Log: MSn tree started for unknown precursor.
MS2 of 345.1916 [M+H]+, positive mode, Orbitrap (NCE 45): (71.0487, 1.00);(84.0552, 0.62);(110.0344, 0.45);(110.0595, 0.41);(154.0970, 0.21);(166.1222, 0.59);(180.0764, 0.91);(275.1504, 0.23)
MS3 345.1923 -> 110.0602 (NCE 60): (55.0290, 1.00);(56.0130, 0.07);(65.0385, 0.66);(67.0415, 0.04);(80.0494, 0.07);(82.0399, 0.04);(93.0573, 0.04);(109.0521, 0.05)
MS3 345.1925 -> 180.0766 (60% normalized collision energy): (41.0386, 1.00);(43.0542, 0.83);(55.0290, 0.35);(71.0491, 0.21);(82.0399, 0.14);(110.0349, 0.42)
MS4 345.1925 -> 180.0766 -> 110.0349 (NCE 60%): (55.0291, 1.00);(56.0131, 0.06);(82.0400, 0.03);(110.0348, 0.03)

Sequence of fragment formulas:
C18H25N4O3+ -(C12H17N3O2)-> C6H8NO+
C18H25N4O3+ -(C10H15NO)-> C8H10N3O2+ -(C4H6O)-> C4H4N3O+
Suggest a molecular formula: C18H24N4O3
Putative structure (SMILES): c1cc(OCCCC)ccc1NC(=O)Nc1cnn(C2CCOC2)c1
